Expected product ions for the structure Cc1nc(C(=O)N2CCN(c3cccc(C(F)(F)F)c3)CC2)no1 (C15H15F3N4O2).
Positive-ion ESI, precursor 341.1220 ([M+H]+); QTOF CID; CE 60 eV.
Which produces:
117.0577,23%
118.0654,16% "C8H8N+"
130.0655,14% "C9H8N+"
145.0267,100% "C7H4F3+"
159.0421,16% "C8H6F3+"
166.0469,62%
172.0376,61% "C8H5F3N+"
173.0365,17%
186.0532,33% "C9H7F3N+"
188.0685,35% "C9H9F3N+"
198.0532,24% "C10H7F3N+"
199.0611,33%
200.0683,24% "C10H9F3N+"
212.0621,13%
213.0648,21%
227.0801,28% "C11H10F3N2+"
Ion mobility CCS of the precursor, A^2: 178.6
